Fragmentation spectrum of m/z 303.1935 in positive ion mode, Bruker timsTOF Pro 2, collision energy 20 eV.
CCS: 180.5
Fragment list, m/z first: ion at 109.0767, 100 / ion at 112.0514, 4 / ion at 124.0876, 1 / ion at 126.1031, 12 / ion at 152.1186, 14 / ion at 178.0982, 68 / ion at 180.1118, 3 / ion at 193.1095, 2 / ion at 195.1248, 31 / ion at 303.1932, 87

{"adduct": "[M+H]+", "neutral_mass": "302.1855", "candidate_formulas": "C14H26F4O2 (-2.2 ppm), C15H22N6O (+2.4 ppm), C15H30N2S2 (+3.9 ppm), C20H24F2 (+5.3 ppm), C14H26N2O5 (+6.8 ppm); 16 CHNOPSFCl formulas within 10 ppm", "formula": "C15H22N6O", "precursor_ion": "C15H23N6O+", "groups": "urea; pyrazole; pyrimidine", "smiles": "CC(NC(=O)Nc1cnc(C(C)(C)C)nc1)c1cnn(C)c1"}
